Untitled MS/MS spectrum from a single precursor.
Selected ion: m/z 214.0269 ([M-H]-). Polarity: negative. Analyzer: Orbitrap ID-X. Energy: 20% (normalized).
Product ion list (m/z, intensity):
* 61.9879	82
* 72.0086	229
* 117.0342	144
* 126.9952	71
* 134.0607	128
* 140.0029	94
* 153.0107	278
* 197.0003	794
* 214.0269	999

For [M-H]- the neutral molecule weighs 214.0269 + 1.0073 = 215.0342.
For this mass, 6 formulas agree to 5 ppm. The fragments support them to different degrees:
C7H6FN3O4 -0.3 ppm, 25%
C5H8F3N3OS +0.7 ppm, 8%
C7H12ClF2NS -2.5 ppm, 44%
C8H10NO4P -2.6 ppm, 100%
C9H10ClNO3 -3.5 ppm, 100%
Fragments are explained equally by C9H10ClNO3 and C8H10NO4P; identified formula C9H10ClNO3 (-3.5 ppm, RDBE 5).
Taking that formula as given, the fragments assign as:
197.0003 C9H6ClO3-, loss of ammonia (H3N)
153.0107 C8H6ClO-, loss of CH3NO2
140.0029 C7H5ClO-, loss of C2H4NO2
134.0607 C8H8NO-, loss of CHClO2
126.9952 C6H4ClO-, loss of C3H5NO2
117.0342 C8H5O-, loss of CH4ClNO2
72.0086 C2H2NO2-, loss of C7H7ClO
NP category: Amino acids and Peptides / Small peptides / Aminoacids
Known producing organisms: Homo sapiens
Best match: 3-Chloro-L-tyrosine (C9H10ClNO3), SMILES NC(Cc1ccc(O)c(Cl)c1)C(=O)O
